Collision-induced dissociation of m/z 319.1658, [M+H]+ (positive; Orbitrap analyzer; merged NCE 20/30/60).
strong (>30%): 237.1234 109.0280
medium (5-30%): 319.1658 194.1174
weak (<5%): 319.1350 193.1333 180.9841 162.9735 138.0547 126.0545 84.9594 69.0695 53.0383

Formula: C17H22N2O4
Smiles: Cc1ccc(C(=O)NCC(C)(C)CNC(=O)c2ccc(C)o2)o1
